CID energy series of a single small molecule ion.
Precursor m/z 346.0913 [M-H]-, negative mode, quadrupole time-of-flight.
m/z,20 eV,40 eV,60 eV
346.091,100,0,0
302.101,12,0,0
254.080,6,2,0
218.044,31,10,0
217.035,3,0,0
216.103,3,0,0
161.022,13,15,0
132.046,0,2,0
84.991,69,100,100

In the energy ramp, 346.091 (C15H15F3NO5-) starts as the base peak and 84.991 (CF3O-) ends as it.
formula: C15H16F3NO5
smiles: O=C(O)CN(C(=O)c1ccc(OC(F)(F)F)cc1)C1CCOCC1
name: 2-[N-(oxan-4-yl)-1-[4-(trifluoromethoxy)phenyl]formamido]acetic acid
